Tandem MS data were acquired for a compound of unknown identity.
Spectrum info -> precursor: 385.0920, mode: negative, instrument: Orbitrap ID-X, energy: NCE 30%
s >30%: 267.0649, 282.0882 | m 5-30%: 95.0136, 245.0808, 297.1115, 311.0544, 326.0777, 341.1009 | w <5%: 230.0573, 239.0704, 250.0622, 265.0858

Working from [M-H]-: M = 385.0920 + 1.0073 = 386.0993 Da.
At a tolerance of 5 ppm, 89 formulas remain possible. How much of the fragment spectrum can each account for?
C15H19ClN4O6 -0.1 ppm, 99%
C13H21ClF2N4O3S +0.5 ppm, 99%
C10H16F2N6O8 -1.3 ppm, 100%
C9H22F3N4O5PS -2.0 ppm, 100%
C20H18O8 -2.3 ppm, 100%
Coverage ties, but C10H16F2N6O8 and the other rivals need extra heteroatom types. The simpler C20H18O8 is right (-2.3 ppm; RDBE 12).
Consistent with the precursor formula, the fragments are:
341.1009 C19H17O6-, loss of carbon dioxide (CO2)
326.0777 C18H14O6-, loss of C2H3O2
297.1115 C18H17O4-, loss of C2O4
282.0882 C17H14O4-, loss of C3H3O4
267.0649 C16H11O4-, loss of C4H6O4
Correct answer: c1c(OC)c(-c2ccc(O)cc2)c(O)c(OC)c1C1=CC(=O)OC1CC(=O)O with formula C20H18O8
Ontology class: Biphenyls and derivatives
